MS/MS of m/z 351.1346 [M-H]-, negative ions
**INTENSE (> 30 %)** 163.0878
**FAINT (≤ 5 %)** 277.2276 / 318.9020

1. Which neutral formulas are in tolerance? C15H21ClN6O2 (+1.2 ppm), C20H20N2O4 (-1.2 ppm), C13H25F4O4P (-2.2 ppm), C15H26FO6P (-9.2 ppm); 74 CHNOPSFCl formulas within 10 ppm
2. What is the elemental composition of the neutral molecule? C20H20N2O4
3. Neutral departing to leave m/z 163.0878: C11H8O3
4. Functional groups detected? carboxylic acid; amide; benzene ring; pyridine; furan
5. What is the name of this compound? 6-{[1-(1-benzofuran-2-yl)ethyl](propyl)carbamoyl}pyridine-2-carboxylic acid
6. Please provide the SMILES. CCCN(C(=O)c1cccc(C(=O)O)n1)C(C)c1cc2ccccc2o1
7. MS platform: Bruker timsTOF Pro 2
8. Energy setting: 40 eV
9. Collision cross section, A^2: 278.9
